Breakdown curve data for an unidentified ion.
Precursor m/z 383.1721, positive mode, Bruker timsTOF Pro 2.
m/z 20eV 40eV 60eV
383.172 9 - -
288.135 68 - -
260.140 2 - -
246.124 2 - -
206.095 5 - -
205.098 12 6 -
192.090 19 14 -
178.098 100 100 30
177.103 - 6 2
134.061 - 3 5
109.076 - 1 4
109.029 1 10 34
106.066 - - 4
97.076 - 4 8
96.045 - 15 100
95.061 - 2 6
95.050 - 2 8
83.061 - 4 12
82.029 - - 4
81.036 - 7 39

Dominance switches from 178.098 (C9H12N3O+) to 96.045 (C5H6NO+) across the collision energy range.
Which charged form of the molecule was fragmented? [M+H]+
Interpreted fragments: 288.135 C15H18N3O3+; 205.098 C11H13N2O2+; 192.090 C10H12N2O2+; 178.098 C9H12N3O+; 109.029 C6H5O2+; 96.045 C5H6NO+; 83.061 C4H7N2+
Neutral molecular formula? C20H22N4O4
Resolved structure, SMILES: C1CN(Cc2cc(C)no2)CCN1C(=O)c1ccc(Cn2ccccc2=O)o1
